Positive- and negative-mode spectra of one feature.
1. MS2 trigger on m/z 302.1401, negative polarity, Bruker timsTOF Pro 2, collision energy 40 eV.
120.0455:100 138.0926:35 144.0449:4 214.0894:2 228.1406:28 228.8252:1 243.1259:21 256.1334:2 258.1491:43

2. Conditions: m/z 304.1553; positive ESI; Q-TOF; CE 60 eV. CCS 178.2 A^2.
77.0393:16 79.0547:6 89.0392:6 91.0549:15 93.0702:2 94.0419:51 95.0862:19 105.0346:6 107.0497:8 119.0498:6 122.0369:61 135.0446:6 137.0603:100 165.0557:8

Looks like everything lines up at 303.1474 from 302.1401 as [M-H]-, 303.1480 from 304.1553 as [M+H]+ neutral.
{"formula": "C17H21NO4", "fragments": "from the [M+H]+ precursor, 137.0603 C8H9O2+; 122.0369 C7H6O2+; 95.0862 C7H11+; 94.0419 C6H6O+; 77.0393 C6H5+", "smiles": "C1(C(=O)NCc2ccc(C(=O)O)c(OC)c2)CC2CCC1C2", "name": "4-[({bicyclo[2.2.1]heptan-2-yl}formamido)methyl]-2-methoxybenzoic acid"}
